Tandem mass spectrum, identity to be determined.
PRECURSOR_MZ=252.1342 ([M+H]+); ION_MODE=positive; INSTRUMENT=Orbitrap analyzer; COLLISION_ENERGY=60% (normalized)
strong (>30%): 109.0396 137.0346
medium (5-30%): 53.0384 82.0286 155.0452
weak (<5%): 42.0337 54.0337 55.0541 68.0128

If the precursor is [M+H]+, then M = 252.1342 - 1.0073 = 251.1269 Da.
Formula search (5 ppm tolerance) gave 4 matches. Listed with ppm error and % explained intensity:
C12H17N3O3 -0.3 ppm, 100%
C10H19F2N3S +0.6 ppm, 16%
C7H18ClN7O +3.1 ppm, 55%
C9H18FN3O4 -4.8 ppm, 8%
Under C12H17N3O3, m/z 155.0452 reads as C6H7N2O3+; under C7H18ClN7O it has no valid formula.
C12H17N3O3 accounts for the largest share of fragment intensity and is selected (-0.3 ppm, RDBE 6).
Major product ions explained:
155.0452 C6H7N2O3+, loss of C6H11N
137.0346 C6H5N2O2+, loss of C6H13NO
109.0396 C5H5N2O+, loss of C7H13NO2
82.0286 C4H4NO+, loss of C8H14N2O2
53.0384 C4H5+, loss of C8H13N3O3
Parts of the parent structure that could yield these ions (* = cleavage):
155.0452 *C(=O)c1c(C(=O)O)cnn1C
137.0346 *C(=O)c1cnn(C)c1C(*)=O
Output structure CC1CCN(C(=O)c2c(C(=O)O)cnn2C)CC1, formula C12H17N3O3.
